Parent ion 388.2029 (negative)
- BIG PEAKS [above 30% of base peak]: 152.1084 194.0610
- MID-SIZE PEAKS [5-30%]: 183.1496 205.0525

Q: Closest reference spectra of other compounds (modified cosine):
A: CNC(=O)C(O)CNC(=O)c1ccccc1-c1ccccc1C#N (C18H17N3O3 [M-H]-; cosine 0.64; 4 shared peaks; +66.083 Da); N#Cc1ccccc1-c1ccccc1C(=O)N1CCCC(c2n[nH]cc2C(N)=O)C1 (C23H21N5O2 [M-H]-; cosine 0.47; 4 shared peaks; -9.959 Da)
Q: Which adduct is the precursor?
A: [M-H]-
Q: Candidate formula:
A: C24H27N3O2
Q: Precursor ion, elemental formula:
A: C24H26N3O2-
Q: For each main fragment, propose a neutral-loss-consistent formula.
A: 205.0525 C14H7NO-; 194.0610 C13H8NO-; 183.1496 C10H19N2O-; 152.1084 C9H14NO-
Q: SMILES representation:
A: CNC(=O)CC1(CNC(=O)c2ccccc2-c2ccccc2C#N)CCCCC1
Q: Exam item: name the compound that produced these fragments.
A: 2'-cyano-N-({1-[(methylcarbamoyl)methyl]cyclohexyl}methyl)-[1,1'-biphenyl]-2-carboxamide
Q: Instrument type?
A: Bruker timsTOF Pro 2
Q: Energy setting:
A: 40 eV
Q: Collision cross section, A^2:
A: 195.7
